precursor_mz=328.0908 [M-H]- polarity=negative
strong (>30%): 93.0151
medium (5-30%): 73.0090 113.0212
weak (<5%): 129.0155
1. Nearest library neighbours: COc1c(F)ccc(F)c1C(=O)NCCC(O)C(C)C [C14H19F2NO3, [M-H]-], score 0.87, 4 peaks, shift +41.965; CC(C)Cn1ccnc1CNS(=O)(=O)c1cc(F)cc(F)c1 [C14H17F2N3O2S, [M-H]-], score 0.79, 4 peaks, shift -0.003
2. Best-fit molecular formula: C17H13F2N3O2
3. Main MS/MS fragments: 129.0155 C6H3F2O-, 113.0212 C6H3F2-, 93.0151 C6H2F-
4. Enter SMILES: c1nn(-c2ccccc2)cc1NC(=O)c1c(F)ccc(F)c1OC
5. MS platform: Bruker timsTOF Pro 2
6. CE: 60 eV
7. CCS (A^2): 178.0
